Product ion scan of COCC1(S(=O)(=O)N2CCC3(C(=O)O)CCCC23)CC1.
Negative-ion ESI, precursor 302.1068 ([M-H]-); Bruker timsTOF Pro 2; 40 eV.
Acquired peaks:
63.9633 15
64.9716 15
79.9813 12
91.9809 6
149.0282 81
164.0391 54
174.0596 100
258.1174 76
